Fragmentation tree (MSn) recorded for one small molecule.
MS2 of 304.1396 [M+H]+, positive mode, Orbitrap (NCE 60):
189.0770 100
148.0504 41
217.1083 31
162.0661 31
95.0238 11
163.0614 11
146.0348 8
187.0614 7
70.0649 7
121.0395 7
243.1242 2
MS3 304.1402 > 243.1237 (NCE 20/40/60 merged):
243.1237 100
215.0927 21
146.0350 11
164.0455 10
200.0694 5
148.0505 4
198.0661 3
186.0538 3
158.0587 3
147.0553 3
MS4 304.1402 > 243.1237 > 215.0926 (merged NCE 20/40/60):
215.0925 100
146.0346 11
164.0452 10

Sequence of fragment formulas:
C14H18N5O3+ -(CH3NO2)-> C13H15N4O+ -(C2H4)-> C11H11N4O+
- Which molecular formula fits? C14H17N5O3
- Which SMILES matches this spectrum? CCn1cc(C(=O)O)c(=O)c2cnc(N3CCNCC3)nc21
- Which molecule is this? pipemidic acid
